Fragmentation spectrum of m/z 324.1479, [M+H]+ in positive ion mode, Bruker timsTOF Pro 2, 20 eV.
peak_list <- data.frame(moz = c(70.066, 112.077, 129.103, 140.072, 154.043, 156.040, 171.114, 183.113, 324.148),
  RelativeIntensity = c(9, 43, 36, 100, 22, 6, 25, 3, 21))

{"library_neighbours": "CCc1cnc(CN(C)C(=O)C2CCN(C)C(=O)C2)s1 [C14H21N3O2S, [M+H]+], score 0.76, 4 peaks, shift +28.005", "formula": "C16H22ClN3O2", "fragments": "171.114 C8H15N2O2+; 154.043 C8H9ClN+; 140.072 C7H10NO2+; 129.103 C6H13N2O+; 112.077 C6H10NO+; 70.066 C4H8N+", "diagnostic_ions": "70.066 = pyrrolinium (proline/pyrrolidine immonium)", "smiles": "CNC(=O)C1CCCN1C(=O)CCNc1ccc(C)c(Cl)c1"}
